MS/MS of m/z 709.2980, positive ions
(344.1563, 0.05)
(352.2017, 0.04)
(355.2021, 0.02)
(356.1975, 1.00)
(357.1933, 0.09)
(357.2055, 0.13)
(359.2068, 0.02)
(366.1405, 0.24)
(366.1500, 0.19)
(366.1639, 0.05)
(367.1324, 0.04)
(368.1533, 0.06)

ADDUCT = [2M+Na]+
NEUTRAL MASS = 343.1532
FORMULA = C18H21N3O4
INSTRUMENT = Bruker timsTOF Pro 2
COLLISION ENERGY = 20 eV
CCS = 257.9
